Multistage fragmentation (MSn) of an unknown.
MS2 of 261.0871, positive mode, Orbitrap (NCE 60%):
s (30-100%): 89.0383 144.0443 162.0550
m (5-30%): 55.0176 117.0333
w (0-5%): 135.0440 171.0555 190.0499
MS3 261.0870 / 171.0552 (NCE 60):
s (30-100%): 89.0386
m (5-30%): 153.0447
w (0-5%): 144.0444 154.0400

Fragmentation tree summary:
C13H13N2O4+, minus C3H6O3 gives C10H7N2O+
{"adduct": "[M+H]+", "formula": "C13H12N2O4", "smiles": "O=C(O)CCNC(=O)c1cc2ccccc2c(=O)[nH]1"}
